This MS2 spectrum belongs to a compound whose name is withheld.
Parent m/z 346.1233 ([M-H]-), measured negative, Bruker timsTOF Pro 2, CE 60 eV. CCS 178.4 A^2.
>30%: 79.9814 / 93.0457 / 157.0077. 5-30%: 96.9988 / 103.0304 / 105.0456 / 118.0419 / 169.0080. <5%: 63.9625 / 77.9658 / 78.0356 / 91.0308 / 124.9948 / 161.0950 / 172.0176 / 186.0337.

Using [M-H]-, the arithmetic 346.1233 + 1.0073 gives 347.1306 Da for M.
Entry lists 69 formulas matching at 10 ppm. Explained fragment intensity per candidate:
C17H21N3O3S +0.6 ppm, 100%
C14H22FN3O4S -2.7 ppm, 100%
C11H22N7O2PS +3.6 ppm, 100%
C13H20F2N5O2P -4.9 ppm, 98%
C10H18FN9O2S +5.1 ppm, 100%
Parsimony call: C17H21N3O3S (+0.6 ppm, RDBE 9) beats C14H22FN3O4S, which covers the fragments equally but needs more heteroatom kinds.
Sub-formulas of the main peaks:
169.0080 C6H5N2O2S-, loss of C11H15NO
157.0077 C5H5N2O2S-, loss of C12H15NO
103.0304 C6H3N2-, loss of C11H17NO3S
93.0457 C5H5N2-, loss of C12H15NO3S
79.9814 H2NO2S-, loss of C17H18N2O
Assign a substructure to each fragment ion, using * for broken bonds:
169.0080 *CNc1ncccc1S(*)(=O)=O
157.0077 *c1ncccc1S(N)(=O)=O
103.0304 *CNc1ncccc1*
93.0457 *Nc1ncccc1*
All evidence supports C17H21N3O3S with the connectivity NS(=O)(=O)c1cccnc1NCC1(c2ccccc2)CCOCC1.
Exact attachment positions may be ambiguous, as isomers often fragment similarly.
